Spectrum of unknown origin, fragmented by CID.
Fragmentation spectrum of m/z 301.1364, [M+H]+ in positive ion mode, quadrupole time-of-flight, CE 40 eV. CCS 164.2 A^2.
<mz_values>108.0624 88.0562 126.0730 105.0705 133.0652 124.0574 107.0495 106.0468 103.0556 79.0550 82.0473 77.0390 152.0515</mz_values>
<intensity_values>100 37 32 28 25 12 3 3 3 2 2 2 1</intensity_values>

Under [M+H]+, neutral M equals 301.1364 - 1.0073 = 300.1291 Da.
Mass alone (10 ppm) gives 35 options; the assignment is C14H18F2N2O3, error +1.9 ppm, RDBE 6.
MS2 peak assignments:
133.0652 C9H9O+, loss of C5H10F2N2O2
126.0730 C4H10F2NO+, loss of C10H9NO2
124.0574 C4H8F2NO+, loss of C10H11NO2
108.0624 C4H8F2N+, loss of C10H11NO3
107.0495 C7H7O+, loss of C7H12F2N2O2
88.0562 C4H7FN+, loss of C10H12FNO3
Name: 3-(2,2-difluoroethyl)-1-(3,4-dihydro-2H-1-benzopyran-3-yl)-3-(2-hydroxyethyl)urea; Formula: C14H18F2N2O3; SMILES: O=C(NC1COc2ccccc2C1)N(CCO)CC(F)F
